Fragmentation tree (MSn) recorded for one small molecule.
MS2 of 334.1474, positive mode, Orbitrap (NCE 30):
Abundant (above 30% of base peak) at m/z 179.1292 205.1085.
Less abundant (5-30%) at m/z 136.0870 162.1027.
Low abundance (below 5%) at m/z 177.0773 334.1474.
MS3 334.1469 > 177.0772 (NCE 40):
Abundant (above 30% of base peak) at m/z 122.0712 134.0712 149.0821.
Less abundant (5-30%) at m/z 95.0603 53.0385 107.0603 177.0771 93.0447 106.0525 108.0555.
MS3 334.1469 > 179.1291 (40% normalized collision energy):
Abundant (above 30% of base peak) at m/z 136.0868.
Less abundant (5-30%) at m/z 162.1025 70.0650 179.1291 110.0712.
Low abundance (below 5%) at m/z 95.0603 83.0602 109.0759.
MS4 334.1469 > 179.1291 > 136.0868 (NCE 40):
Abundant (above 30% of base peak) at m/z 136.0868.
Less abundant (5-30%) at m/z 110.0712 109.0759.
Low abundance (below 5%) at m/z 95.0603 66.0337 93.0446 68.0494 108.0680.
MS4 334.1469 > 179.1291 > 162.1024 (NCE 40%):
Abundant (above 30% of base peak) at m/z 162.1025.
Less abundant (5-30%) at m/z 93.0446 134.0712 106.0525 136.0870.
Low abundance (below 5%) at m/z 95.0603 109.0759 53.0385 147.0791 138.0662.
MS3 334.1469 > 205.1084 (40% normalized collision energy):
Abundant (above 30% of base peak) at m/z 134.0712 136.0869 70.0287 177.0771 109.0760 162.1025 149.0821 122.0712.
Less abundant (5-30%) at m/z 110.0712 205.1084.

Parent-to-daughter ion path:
C16H18F2N5O+ -(C8H9F2N)-> C8H9N4O+
C16H18F2N5O+ -(C7H3F2NO)-> C9H15N4+ -(C2H5N)-> C7H10N3+
C16H18F2N5O+ -(C7H3F2NO)-> C9H15N4+ -(H3N)-> C9H12N3+
C16H18F2N5O+ -(C6H5F2N)-> C10H13N4O+
1. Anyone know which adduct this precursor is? [M+H]+
2. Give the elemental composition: C16H17F2N5O
3. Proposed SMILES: Cc1ccc(N2CCN(C(=O)Nc3cc(F)cc(F)c3)CC2)nn1
